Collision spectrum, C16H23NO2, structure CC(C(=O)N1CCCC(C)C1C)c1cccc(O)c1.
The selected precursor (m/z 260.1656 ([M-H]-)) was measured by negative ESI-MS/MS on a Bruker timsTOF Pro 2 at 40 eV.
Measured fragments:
mz = 119.050 260.167 106.042 147.045 244.134
Int. = 1.000 0.405 0.072 0.053 0.046
annotation = [C8H7O-] [C16H22NO2-] [C7H6O-] [C9H7O2-] [C15H18NO2-]
CCS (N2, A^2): 166.9
